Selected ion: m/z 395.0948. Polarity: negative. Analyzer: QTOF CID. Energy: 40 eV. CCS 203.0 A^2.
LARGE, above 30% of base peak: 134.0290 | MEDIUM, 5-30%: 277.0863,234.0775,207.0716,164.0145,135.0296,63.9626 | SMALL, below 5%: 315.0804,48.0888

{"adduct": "[M-H]-", "formula": "C17H21ClN4O3S", "smiles": "CC(C)c1c(NC(=O)N2CCS(=O)(=O)CC2)cnn1-c1ccccc1Cl", "name": "N-[1-(2-chlorophenyl)-5-(propan-2-yl)-1H-pyrazol-4-yl]-1,1-dioxo-1lambda6-thiomorpholine-4-carboxamide"}
